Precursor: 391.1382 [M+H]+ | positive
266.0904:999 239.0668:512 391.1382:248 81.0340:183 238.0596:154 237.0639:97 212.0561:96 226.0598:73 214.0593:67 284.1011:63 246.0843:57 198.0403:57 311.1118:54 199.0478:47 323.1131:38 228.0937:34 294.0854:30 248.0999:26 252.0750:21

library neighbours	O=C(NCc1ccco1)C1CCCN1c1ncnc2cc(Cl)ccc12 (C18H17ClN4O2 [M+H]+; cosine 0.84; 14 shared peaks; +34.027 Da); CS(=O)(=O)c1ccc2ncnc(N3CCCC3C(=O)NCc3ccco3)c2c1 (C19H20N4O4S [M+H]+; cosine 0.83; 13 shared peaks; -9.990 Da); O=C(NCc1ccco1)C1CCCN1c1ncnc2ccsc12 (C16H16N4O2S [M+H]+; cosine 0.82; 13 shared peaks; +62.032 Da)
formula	C19H17F3N4O2
rdbe	12
name	N-[(furan-2-yl)methyl]-1-[2-(trifluoromethyl)quinazolin-4-yl]pyrrolidine-2-carboxamide
smiles	O=C(NCc1ccco1)C1CCCN1c1nc(C(F)(F)F)nc2ccccc12
instrument	Bruker timsTOF Pro 2
collision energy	40 eV
ccs	185.7
